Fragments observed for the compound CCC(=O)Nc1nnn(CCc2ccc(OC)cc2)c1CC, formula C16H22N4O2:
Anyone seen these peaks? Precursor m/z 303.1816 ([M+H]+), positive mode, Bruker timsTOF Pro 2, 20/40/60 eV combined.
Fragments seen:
above 30% of base peak | 135.082 [C9H11O+]
5-30% | 77.040 [C6H5+],79.055 [C6H7+],103.055 [C8H7+],105.071 [C8H9+],120.058 [C6H6N3+],303.182 [C16H23N4O2+]
below 5% | 91.055 [C7H7+],121.065 [C8H9O+],219.150
Ion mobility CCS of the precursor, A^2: 172.1
